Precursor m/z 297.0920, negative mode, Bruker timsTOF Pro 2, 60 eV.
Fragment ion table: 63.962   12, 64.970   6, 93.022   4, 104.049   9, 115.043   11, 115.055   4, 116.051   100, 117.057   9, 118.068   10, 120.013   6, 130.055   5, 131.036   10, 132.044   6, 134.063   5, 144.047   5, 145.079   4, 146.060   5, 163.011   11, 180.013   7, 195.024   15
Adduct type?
[M-H]-
MONOISOTOPIC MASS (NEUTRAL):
298.0987
Candidate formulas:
C13H18N2O4S (+1.8 ppm), C8H13F3N6O3 (-2.8 ppm), C10H17ClF2N4O2 (-5.1 ppm); 44 CHNOPSFCl formulas within 10 ppm
Formula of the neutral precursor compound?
C13H18N2O4S
Label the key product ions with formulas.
195.024 C8H7N2O2S-; 163.011 C8H5NOS-; 116.051 C8H6N-; 115.043 C8H5N-; 63.962 O2S-
Total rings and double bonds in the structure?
6
Translate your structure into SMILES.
COC(=O)CNc1cccc(S(=O)(=O)NC2CC2)c1C
